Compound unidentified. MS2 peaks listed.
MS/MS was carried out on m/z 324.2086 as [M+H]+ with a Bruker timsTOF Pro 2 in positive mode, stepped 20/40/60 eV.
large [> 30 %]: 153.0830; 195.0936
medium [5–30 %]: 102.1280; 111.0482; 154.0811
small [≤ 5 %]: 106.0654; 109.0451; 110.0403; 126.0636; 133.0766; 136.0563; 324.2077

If [M+H]+ is correct, the neutral compound is 324.2086 - 1.0073 = 323.2013 Da.
Got 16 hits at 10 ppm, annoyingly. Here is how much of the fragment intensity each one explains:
C18H30NO2P -0.3 ppm, 81%
C17H26FN3O2 +1.3 ppm, 96%
C12H29N5O3S +6.8 ppm, 62%
Peak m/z 111.0482 is consistent with C6H6FN+, a subformula of C17H26FN3O2 but not of C18H30NO2P.
Fragment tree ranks C17H26FN3O2 first (+1.3 ppm, RDBE 6).
Given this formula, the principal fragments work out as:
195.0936 C10H12FN2O+, loss of C7H15NO
153.0830 C8H10FN2+, loss of C9H17NO2
136.0563 C8H7FN+, loss of C9H20N2O2
111.0482 C6H6FN+, loss of C11H21N2O2
102.1280 C6H16N+, loss of C11H11FN2O2
Observed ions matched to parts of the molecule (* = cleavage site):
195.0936 *C(C)Nc1ccc(F)c(NC(C)=O)c1
153.0830 *Nc1cc(NC(*)C)ccc1F
136.0563 *c1cc(NC(*)C)ccc1F
102.1280 *N(C(C)C)C(C)C
The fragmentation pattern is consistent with CC(=O)Nc1cc(NC(C)C(=O)N(C(C)C)C(C)C)ccc1F, formula C17H26FN3O2.
